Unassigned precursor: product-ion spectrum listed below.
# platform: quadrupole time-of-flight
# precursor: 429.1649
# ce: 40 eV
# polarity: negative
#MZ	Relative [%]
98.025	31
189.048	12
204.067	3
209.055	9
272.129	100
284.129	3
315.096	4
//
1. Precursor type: [M+HCOO]-
2. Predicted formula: C19H23F3N2O3
3. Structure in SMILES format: O=C(NCc1ccccc1OC1CCCC1)C1CC(=O)N(CC(F)(F)F)C1
